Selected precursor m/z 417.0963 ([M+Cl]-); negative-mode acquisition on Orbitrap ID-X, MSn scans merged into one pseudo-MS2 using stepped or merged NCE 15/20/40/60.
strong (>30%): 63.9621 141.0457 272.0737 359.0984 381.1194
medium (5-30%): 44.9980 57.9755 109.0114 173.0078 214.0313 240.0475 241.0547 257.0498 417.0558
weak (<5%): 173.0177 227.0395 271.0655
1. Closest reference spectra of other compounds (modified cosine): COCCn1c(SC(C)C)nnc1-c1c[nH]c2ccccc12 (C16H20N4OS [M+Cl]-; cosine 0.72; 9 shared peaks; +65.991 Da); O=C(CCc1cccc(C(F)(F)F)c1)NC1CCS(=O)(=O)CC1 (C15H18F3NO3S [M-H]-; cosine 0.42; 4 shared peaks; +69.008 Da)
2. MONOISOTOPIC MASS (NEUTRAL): 382.1264
3. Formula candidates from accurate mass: C11H22N6O7S (-0.4 ppm), C20H19FN4OS (+1.4 ppm), C20H22N4S2 (-4.4 ppm), C19H23FO5S (+4.9 ppm); 69 CHNOPSFCl formulas within 5 ppm
4. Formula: C20H19FN4OS
5. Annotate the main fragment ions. 381.1194 C20H18FN4OS-; 272.0737 C13H12N4OS-; 271.0655 C13H11N4OS-; 257.0498 C12H9N4OS-
6. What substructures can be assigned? methoxy, thioether, benzene ring, indole, aryl fluoride
7. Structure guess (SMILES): C(Cn1c(SCc2ccccc2F)nnc1-c1c[nH]c2ccccc12)OC
